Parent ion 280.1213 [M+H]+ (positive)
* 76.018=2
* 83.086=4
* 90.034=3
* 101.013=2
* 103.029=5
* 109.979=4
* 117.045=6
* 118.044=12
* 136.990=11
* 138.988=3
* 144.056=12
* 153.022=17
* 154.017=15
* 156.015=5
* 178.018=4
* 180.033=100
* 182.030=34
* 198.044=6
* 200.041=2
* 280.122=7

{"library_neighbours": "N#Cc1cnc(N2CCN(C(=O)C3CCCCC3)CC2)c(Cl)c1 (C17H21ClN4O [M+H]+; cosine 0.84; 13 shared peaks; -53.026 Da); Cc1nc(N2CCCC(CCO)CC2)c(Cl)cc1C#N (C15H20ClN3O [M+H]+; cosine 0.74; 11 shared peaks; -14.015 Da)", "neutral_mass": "279.1138", "candidate_formulas": "C14H18ClN3O (+0.7 ppm), C12H22FNOS2 (+4.8 ppm), C12H17N5OS (-4.9 ppm), C11H18FNO6 (+7.9 ppm); 21 CHNOPSFCl formulas within 10 ppm", "formula": "C14H18ClN3O", "fragments": "198.044 C8H9ClN3O+, 180.033 C8H7ClN3+, 154.017 C6H5ClN3+, 153.022 C7H6ClN2+, 144.056 C8H6N3+, 136.990 C6H2ClN2+, 117.045 C7H5N2+, 103.029 C6H3N2+", "smiles": "CC(C)CC1COCCN1c1ncc(C#N)cc1Cl", "instrument": "Bruker timsTOF Pro 2", "collision_energy": "20/40/60 eV combined", "ccs": "163.2"}
